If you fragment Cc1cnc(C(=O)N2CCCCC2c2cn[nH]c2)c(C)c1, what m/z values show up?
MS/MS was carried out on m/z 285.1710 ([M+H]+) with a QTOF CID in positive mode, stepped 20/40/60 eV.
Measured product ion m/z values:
strong (>30%): 106.0659 [C7H8N+] 134.0609 [C8H8NO+] 285.1718 [C16H21N4O+]
medium (5-30%): 77.0397 [C6H5+] 79.0551 124.0762 135.0927 [C8H11N2+] 151.0871 [C8H11N2O+] 267.1611 [C16H19N4+]
weak (<5%): 80.0519 81.0453 [C4H5N2+] 152.0710
